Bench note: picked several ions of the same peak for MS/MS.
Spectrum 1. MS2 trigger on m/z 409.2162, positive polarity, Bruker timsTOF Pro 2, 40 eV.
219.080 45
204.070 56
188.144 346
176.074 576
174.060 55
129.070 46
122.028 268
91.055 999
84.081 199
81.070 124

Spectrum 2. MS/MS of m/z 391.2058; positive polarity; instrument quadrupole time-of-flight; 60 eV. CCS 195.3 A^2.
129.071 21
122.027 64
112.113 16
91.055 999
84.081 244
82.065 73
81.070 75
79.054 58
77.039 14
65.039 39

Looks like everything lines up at 408.2089 from 409.2162 as [M+H]+, 408.2091 from 391.2058 as [M+H-H2O]+ neutral.
What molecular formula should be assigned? C21H32N2O4S. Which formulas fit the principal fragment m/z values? from the [M+H-H2O]+ precursor, 122.027 C3H8NO2S+; 91.055 C7H7+; 84.081 C5H10N+; 82.065 C5H8N+; 81.070 C6H9+. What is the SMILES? CCS(=O)(=O)N1CCC(C(=O)N(Cc2ccccc2)CC2(O)CCCC2)CC1. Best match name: N-benzyl-1-(ethanesulfonyl)-N-[(1-hydroxycyclopentyl)methyl]piperidine-4-carboxamide.
